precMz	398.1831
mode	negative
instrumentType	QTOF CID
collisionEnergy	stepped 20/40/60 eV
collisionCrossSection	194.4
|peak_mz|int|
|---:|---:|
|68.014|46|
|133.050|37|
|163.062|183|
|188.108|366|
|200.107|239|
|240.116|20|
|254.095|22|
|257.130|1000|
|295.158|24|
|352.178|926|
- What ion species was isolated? [M+HCOO]-
- So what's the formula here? C19H23N5O2
- What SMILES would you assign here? CNC(=O)C1Cn2c(C)nnc2CN1C(=O)c1ccc2c(c1)CCCC2
